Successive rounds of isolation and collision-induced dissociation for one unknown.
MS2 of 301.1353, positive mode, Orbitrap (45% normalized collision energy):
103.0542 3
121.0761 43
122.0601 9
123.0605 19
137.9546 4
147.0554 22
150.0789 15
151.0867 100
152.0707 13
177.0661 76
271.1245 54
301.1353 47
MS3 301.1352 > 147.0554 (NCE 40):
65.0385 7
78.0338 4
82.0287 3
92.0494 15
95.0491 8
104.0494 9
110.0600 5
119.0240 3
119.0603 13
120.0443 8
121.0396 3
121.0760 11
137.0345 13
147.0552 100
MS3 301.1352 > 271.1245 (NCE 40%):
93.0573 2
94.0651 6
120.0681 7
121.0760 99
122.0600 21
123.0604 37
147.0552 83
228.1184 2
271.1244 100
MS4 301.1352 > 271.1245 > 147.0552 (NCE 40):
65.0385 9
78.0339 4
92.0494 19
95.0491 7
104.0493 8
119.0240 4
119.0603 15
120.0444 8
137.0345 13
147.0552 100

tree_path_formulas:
C17H18FN2O2+ -(C9H11FO)-> C8H7N2O+
C17H18FN2O2+ -(CH2O)-> C16H16FN2O+ -(C8H9F)-> C8H7N2O+
Ionization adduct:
[M+H]+
Composition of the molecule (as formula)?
C17H17FN2O2
Annotation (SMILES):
c1c(NC(=O)C(C)c2cccc(F)c2)cnc2c1COCC2
